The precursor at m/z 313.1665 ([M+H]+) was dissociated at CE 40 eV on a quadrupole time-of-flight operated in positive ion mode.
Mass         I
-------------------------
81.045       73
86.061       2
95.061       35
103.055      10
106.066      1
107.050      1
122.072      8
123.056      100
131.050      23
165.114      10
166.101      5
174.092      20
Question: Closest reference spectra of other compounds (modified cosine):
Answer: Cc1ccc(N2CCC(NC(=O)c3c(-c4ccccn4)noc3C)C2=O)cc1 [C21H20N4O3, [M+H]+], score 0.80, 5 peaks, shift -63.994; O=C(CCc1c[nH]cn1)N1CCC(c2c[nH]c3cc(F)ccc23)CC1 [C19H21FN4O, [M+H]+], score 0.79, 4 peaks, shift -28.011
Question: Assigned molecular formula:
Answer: C17H20N4O2
Question: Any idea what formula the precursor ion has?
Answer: C17H21N4O2+
Question: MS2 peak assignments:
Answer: 174.092 C11H12NO+; 165.114 C8H13N4+; 131.050 C9H7O+; 123.056 C6H7N2O+; 122.072 C6H8N3+; 103.055 C8H7+; 95.061 C5H7N2+; 81.045 C4H5N2+
Question: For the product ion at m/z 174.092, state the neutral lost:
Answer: C6H9N3O
Question: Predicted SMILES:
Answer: C1CNC(=O)CC(c2ccccc2)N1C(=O)CCc1c[nH]cn1
